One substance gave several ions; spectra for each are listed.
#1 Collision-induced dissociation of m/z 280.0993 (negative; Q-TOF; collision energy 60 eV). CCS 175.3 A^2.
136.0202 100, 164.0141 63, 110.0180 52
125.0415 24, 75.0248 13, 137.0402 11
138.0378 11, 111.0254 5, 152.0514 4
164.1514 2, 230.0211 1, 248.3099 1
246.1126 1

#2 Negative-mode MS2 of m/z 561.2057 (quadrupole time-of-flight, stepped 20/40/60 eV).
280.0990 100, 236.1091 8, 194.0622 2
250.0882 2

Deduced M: 281.1066 from 280.0993 as [M-H]-, 281.1065 from 561.2057 as [2M-H]-.
Question: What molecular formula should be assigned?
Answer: C14H16FNO4
Question: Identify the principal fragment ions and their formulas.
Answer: from the [2M-H]- precursor, 280.0990 C14H15FNO4-; 236.1091 C13H15FNO2-
Question: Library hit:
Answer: 1-[1-(3-fluoro-4-methoxyphenyl)ethyl]-5-oxopyrrolidine-3-carboxylic acid
Question: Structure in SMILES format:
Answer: COc1ccc(C(C)N2CC(C(=O)O)CC2=O)cc1F
